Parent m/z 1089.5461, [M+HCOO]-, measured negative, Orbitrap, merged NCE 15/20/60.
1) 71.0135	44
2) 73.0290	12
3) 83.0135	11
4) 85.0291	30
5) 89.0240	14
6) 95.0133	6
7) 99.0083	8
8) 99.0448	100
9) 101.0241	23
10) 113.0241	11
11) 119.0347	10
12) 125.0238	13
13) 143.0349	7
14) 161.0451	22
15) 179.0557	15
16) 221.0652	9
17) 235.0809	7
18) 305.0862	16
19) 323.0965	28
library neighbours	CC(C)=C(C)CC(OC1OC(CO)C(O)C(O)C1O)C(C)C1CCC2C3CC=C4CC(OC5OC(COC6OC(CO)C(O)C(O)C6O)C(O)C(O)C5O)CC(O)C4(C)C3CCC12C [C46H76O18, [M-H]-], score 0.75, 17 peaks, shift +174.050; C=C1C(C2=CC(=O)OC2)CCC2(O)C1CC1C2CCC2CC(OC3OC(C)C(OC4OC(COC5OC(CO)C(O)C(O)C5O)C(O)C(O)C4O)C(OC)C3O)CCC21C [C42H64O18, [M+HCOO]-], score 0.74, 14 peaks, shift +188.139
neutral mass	1044.5505
formula	C52H84O21
rdbe	11
np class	Terpenoids; Steroids
smiles	CC12CCC3C(CC=C4CC(OC5CC(OC)C(OC6OC(C)C(OC(=O)C(C)=CC)C(OC)C6O)C(C)O5)CCC43C)C1(O)CCC2C(C)OC1OC(COC2OC(CO)C(O)C(O)C2O)C(O)C(O)C1O
name	Hoodigoside O
main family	Apocynaceae
